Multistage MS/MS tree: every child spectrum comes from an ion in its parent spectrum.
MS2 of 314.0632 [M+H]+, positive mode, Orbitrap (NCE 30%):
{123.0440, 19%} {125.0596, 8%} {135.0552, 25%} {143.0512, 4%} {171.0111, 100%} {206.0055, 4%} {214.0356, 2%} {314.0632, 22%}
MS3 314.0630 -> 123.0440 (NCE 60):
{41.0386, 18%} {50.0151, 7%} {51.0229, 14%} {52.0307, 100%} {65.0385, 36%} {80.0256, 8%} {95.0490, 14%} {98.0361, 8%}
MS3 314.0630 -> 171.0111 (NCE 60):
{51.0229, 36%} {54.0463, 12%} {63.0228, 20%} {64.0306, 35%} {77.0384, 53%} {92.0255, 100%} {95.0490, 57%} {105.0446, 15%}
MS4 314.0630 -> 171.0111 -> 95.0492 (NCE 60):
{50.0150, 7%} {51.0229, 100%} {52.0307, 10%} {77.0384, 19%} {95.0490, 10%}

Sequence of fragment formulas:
C12H16N3O3S2+ -(C5H9N3S)-> C7H7O3S+ -(CO2S)-> C6H7O+
1. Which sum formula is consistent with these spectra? C12H15N3O3S2
2. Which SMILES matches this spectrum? COc1ccc(S(=O)(=O)Nc2nnc(C(C)C)s2)cc1
